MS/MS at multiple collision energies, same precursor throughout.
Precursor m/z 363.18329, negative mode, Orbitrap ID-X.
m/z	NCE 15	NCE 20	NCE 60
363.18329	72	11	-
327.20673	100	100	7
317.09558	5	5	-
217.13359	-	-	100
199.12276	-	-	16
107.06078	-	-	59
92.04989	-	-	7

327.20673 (C20H27N2O2-) dominates at low energy and 217.13359 (C13H17N2O-) at high energy.
What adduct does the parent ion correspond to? [M+Cl]-. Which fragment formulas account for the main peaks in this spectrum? 327.20673 C20H27N2O2-, 217.13359 C13H17N2O-, 199.12276 C13H15N2-, 107.06078 C6H7N2-. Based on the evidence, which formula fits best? C20H28N2O2. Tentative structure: O=C(Nc1ccccc1NC(=O)C1CCCCC1)C1CCCCC1. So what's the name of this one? N-{2-[(cyclohexylcarbonyl)amino]phenyl}cyclohexanecarboxamide.
